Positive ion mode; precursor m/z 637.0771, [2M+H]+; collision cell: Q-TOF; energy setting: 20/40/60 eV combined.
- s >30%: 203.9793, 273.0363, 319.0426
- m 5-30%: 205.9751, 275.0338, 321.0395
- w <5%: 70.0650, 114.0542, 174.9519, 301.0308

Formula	C11H14N2O5S2
Fragments	273.0363 C10H13N2O3S2+, 203.9793 C6H6NO3S2+, 70.0650 C4H8N+
Groups	carboxylic acid; amide; sulfonamide; pyrrolidine; thiophene
Smiles	CNS(=O)(=O)c1csc(C(=O)N2CCCC2C(=O)O)c1
